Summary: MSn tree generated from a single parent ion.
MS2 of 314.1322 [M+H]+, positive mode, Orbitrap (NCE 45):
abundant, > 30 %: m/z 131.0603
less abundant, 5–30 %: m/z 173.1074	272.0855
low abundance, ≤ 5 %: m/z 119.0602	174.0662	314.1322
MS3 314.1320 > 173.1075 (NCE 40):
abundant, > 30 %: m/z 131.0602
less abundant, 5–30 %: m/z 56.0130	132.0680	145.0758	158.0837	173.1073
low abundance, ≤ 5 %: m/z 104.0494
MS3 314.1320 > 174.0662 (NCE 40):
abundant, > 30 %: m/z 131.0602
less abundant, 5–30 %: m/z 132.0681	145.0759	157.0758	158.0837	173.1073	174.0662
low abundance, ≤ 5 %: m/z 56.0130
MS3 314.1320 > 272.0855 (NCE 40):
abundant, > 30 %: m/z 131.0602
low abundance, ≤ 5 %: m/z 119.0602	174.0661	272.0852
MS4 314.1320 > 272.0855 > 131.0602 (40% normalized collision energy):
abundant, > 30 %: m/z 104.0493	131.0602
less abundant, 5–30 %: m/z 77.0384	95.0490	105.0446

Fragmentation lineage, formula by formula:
C17H20N3OS+ -(C6H7NOS)-> C11H13N2+
C17H20N3OS+ -(C8H12S)-> C9H8N3O+
C17H20N3OS+ -(C3H6)-> C14H14N3OS+ -(C6H7NOS)-> C8H7N2+
Best-fit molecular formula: C17H19N3OS. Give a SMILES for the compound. CC(C)n1cnc2cc(CNC(=O)Cc3ccsc3)ccc21. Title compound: N-{[1-(PROPAN-2-YL)-1H-1,3-BENZODIAZOL-5-YL]METHYL}-2-(THIOPHEN-3-YL)ACETAMIDE.
